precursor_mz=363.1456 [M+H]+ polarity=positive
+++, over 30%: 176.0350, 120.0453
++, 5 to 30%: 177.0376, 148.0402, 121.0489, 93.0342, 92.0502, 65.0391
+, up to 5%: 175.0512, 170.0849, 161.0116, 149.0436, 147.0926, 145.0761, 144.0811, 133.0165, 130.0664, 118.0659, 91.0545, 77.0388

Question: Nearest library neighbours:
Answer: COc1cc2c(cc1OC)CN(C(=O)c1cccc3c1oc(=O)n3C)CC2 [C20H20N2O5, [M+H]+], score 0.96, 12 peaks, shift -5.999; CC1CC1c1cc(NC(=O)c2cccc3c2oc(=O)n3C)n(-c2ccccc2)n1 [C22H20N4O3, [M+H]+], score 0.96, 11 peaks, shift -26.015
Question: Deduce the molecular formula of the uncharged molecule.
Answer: C20H18N4O3
Question: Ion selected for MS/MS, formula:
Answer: C20H19N4O3+
Question: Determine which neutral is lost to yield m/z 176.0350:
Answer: C11H13N3
Question: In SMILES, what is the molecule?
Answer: Cc1cc(NC(=O)c2cccc3c2oc(=O)n3C)n(-c2ccccc2C)n1
Question: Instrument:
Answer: Bruker timsTOF Pro 2
Question: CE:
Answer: 60 eV
Question: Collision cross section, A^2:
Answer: 182.3
